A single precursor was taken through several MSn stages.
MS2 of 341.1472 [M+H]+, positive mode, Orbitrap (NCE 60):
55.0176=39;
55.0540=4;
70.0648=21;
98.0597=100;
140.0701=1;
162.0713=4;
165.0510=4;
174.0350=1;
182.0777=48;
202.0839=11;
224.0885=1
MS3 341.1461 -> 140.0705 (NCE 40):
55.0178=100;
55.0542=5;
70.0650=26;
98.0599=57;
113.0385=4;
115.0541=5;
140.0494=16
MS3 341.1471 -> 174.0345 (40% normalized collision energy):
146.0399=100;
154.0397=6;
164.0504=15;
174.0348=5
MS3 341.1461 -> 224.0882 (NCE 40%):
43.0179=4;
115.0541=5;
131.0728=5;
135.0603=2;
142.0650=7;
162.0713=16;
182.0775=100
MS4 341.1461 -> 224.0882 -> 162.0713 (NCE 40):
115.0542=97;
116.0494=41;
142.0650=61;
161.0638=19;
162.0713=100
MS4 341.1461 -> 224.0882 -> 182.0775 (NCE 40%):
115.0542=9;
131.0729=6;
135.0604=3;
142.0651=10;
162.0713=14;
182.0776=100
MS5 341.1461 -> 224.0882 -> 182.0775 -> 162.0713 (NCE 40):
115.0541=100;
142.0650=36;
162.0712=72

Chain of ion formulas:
C17H20F3N2O2+ -(C10H10F3N)-> C7H10NO2+
C17H20F3N2O2+ -(C5H8FNO)-> C12H12F2NO+ -(C2H3FO)-> C10H9FN+
C17H20F3N2O2+ -(C5H8FNO)-> C12H12F2NO+ -(C2H2O)-> C10H10F2N+ -(FH)-> C10H9FN+
{"formula": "C17H19F3N2O2", "smiles": "C1Cc2cccc(C(F)(F)F)c2CN1C(=O)CC1CCCC(=O)N1"}
